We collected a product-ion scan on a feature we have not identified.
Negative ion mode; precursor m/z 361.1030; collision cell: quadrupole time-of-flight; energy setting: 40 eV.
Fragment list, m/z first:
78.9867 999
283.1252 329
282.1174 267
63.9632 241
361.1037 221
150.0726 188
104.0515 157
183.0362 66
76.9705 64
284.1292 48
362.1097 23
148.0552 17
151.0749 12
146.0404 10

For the [M-H]- case the neutral comes to 361.1030 + 1.0073 = 362.1103 Da.
Mass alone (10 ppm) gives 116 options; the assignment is C18H19FN2O3S, error +0.6 ppm, RDBE 10.
Formulas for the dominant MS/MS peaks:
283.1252 C17H16FN2O-, loss of CH2O2S
282.1174 C17H15FN2O-, loss of CH3O2S
150.0726 C9H9FN-, loss of C9H9NO3S
78.9867 CH3O2S-, loss of C17H15FN2O
76.9705 CHO2S-, loss of C17H17FN2O
63.9632 O2S-, loss of C18H18FN2O
Assign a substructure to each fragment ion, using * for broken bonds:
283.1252 *Nc1cc(C(=O)N2CCCc3cc(F)ccc32)ccc1C
282.1174 *Nc1cc(C(=O)N2CCCc3cc(F)ccc32)ccc1C
150.0726 *N1CCCc2cc(F)ccc21
78.9867 *S(C)(=O)=O
This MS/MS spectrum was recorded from c1cc(C(=O)N2CCCc3cc(F)ccc32)cc(NS(C)(=O)=O)c1C, which has the formula C18H19FN2O3S.
